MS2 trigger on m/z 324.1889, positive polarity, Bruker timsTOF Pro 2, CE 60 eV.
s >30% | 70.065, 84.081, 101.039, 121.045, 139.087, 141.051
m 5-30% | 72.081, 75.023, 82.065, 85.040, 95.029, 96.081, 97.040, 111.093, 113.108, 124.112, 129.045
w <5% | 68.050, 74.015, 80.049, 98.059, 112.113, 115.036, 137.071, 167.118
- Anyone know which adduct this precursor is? [M+H]+
- State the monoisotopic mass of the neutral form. 323.1809
- Can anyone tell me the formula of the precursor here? C17H24F2N3O+
- Can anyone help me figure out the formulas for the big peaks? 141.051 C8H7F2+; 139.087 C7H11N2O+; 121.045 C8H6F+; 101.039 C8H5+; 84.081 C5H10N+
- Can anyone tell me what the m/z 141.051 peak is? C8H7F2+
- Neutral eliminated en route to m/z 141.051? C9H17N3O
- Peaks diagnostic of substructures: 70.065 = pyrrolinium (proline/pyrrolidine immonium)
- Best-fit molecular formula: C17H23F2N3O
- Compute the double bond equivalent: 7
- What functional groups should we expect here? tertiary amine; urea; benzene ring; pyrrolidine; aryl fluoride
- Candidate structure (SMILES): N1(C2CCN(C(=O)NC(C)c3ccc(F)cc3F)C2)CCCC1
